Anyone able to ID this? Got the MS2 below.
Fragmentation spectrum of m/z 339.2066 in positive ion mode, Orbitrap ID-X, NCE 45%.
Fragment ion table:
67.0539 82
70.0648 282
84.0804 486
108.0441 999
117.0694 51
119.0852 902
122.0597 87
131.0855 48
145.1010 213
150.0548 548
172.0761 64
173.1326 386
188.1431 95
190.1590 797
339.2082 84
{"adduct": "[M+H]+", "formula": "C21H26N2O2", "smiles": "CCc1ccc(C2CCCN(C(=O)CCc3ccc(=O)[nH]c3)C2)cc1"}
